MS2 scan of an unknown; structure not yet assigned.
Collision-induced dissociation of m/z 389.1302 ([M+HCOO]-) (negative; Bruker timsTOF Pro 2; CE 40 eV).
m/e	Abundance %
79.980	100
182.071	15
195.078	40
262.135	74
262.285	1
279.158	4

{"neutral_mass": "344.1307", "formula": "C17H20N4O2S", "rdbe": "10", "smiles": "Cc1cccc2c(N3CCC(CS(N)(=O)=O)CC3)c(C#N)cnc12"}
